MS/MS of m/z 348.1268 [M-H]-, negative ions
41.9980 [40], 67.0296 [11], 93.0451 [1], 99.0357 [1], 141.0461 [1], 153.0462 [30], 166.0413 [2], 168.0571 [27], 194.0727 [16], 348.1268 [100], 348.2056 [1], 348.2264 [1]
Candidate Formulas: C16H17F2N5O2 (-2.7 ppm), C13H26F3NO2S2 (-4.7 ppm), C18H21ClFN3O (-4.7 ppm), C16H22F3NO2S (+5.0 ppm); 34 CHNOPSFCl formulas within 5 ppm
Formula: C16H17F2N5O2
Fragments: 41.9980 CNO-
Diagnostic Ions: 41.9980 = cyanate
Smiles: Cc1cc(C(=O)N2CCN(c3nc(C)c(F)c(=O)[nH]3)CC2)ncc1F
Instrument: Orbitrap ID-X
Collision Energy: merged NCE 20/45/60
